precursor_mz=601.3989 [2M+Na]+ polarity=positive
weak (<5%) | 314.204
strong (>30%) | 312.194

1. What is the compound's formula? C18H27NO2
2. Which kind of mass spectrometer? Bruker timsTOF Pro 2
3. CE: 60 eV
4. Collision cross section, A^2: 242.4
